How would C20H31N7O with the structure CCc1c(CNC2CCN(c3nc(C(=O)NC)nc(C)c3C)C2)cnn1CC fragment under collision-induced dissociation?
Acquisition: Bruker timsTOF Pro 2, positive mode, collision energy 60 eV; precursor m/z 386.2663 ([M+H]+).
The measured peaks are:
[[81.045,7%],[82.066,3%],[83.061,2%],[109.077,100%],[137.108,85%]]
